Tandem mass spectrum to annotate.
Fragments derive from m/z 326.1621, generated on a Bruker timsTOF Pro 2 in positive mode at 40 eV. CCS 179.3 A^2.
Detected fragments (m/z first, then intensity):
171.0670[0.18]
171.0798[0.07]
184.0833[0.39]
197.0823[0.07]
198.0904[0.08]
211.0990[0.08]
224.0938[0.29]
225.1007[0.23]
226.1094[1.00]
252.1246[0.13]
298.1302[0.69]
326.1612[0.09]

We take [M+H]+, so the intact neutral weighs 326.1621 - 1.0073 = 325.1548 Da.
10 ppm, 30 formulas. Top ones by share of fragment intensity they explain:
C14H28FNO2S2 +0.8 ppm, 95%
C15H24N3O3P -2.2 ppm, 90%
C17H19N5O2 +2.9 ppm, 100%
C13H24FNO7 +3.5 ppm, 95%
C16H23NO6 +7.0 ppm, 93%
With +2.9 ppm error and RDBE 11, C17H19N5O2 fits the fragments better than the alternatives.
Annotated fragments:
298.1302 C15H16N5O2+, loss of ethylene (C2H4)
252.1246 C14H14N5+, loss of C3H6O2 (methyl acetate or propionic acid)
226.1094 C12H12N5+, loss of C5H8O2
224.0938 C12H10N5+, loss of C5H10O2
197.0823 C11H9N4+, loss of C6H11NO2
ID: CCOC(=O)C(C)N(C)c1cc(-c2ccccc2)nc2ncnn12  FORMULA: C17H19N5O2
